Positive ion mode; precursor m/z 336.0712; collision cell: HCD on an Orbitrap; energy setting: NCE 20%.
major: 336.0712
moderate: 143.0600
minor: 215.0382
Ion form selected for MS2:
[M+H]+
Best-fit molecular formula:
C17H10FN5S
Calculated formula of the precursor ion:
C17H11FN5S+
What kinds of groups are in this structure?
benzene ring; indole; aryl fluoride
Report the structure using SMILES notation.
Fc1cccc(-c2nn3c(-c4cc5ccccc5[nH]4)nnc3s2)c1
